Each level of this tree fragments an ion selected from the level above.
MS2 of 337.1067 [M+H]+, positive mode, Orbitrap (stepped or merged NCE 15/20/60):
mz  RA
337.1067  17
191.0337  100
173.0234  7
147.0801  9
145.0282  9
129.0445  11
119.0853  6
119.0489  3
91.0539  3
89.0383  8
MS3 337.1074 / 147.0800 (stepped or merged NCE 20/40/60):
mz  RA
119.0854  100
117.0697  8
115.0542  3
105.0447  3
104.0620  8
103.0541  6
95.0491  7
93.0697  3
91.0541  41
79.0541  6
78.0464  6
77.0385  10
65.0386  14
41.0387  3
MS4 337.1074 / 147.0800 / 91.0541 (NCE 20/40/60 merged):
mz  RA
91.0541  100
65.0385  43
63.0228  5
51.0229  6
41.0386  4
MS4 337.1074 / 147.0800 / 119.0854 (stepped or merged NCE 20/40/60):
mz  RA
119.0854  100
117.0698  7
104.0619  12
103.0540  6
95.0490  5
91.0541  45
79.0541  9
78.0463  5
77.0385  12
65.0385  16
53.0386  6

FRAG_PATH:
C20H17O5+, minus C10H6O4 gives C10H11O+, minus C3H4O gives C7H7+
C20H17O5+, minus C10H6O4 gives C10H11O+, minus CO gives C9H11+
1. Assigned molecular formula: C20H16O5
2. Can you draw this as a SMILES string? Cc1ccc(C(=O)COC(=O)c2cc3ccccc3oc2=O)cc1C
